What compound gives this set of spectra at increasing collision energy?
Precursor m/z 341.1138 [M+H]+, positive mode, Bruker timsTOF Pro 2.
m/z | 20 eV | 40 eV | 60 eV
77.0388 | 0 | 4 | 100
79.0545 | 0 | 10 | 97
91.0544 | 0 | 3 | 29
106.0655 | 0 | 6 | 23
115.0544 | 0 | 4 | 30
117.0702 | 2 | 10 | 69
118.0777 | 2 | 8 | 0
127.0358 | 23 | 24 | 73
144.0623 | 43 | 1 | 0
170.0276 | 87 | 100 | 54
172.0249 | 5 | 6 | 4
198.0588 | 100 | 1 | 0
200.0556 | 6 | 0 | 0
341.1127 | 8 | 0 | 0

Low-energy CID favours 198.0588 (C9H12NO2S+), whereas high-energy CID favours 77.0388 (C6H5+).
Q: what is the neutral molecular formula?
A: C16H18F2N2O2S
Q: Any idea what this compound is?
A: 3-(1-{[(2,5-difluorophenyl)methyl]amino}propyl)benzene-1-sulfonamide
Q: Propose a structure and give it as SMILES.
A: CCC(NCc1cc(F)ccc1F)c1cccc(S(N)(=O)=O)c1
